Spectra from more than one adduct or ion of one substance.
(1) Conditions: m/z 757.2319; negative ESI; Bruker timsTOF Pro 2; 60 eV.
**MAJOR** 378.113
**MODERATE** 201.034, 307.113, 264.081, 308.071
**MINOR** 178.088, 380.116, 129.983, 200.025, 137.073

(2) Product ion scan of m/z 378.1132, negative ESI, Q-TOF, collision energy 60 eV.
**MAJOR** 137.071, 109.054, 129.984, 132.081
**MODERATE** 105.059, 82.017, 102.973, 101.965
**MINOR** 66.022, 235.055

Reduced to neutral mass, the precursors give 379.1196 from 757.2319 as [2M-H]-; 379.1205 from 378.1132 as [M-H]-.
MolecularFormula:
C17H21N3O5S
What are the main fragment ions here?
from the [2M-H]- precursor, 378.113 C17H20N3O5S-, 308.071 C13H14N3O4S-, 264.081 C12H14N3O2S-, 201.034 C7H9N2O3S-
Deduced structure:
CN(c1cccc(CCC(=O)O)c1)S(=O)(=O)c1cnn(C2CCOC2)c1
